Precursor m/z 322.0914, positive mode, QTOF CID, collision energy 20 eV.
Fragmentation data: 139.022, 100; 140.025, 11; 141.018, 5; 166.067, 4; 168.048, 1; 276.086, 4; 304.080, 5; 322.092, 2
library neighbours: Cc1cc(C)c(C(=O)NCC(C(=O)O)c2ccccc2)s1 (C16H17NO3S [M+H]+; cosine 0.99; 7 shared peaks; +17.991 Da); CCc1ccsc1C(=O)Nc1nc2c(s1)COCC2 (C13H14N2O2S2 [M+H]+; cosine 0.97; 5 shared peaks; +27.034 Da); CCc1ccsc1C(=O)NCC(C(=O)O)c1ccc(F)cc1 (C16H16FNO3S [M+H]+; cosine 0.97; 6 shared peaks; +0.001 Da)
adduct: [M+H]+
neutral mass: 321.0835
candidate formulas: C16H16FNO3S (+2.0 ppm), C7H21FN5O2PS2 (-5.3 ppm), C13H14F3NO5 (+5.3 ppm); 67 CHNOPSFCl formulas within 10 ppm
formula: C16H16FNO3S
fragments: 304.080 C16H15FNO2S+; 276.086 C15H15FNOS+; 166.067 C9H9FNO+
groups: carboxylic acid, amide, benzene ring, thiophene, aryl fluoride
smiles: Cc1cc(C(=O)NCC(C(=O)O)c2ccc(F)cc2)sc1C
